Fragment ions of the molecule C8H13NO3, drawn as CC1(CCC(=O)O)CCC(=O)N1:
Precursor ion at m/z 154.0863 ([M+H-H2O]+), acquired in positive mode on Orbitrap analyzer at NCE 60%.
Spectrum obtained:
  41.038,327 [C3H5+]
  44.013,286 [CH2NO+]
  53.038,352 [C4H5+]
  55.018,234 [C3H3O+]
  55.054,999 [C4H7+]
  65.038,264 [C5H5+]
  67.054,650 [C5H7+]
  79.054,813 [C6H7+]
  81.069,681 [C6H9+]
  84.080,422 [C5H10N+]
  95.049,268 [C6H7O+]
  97.007,420
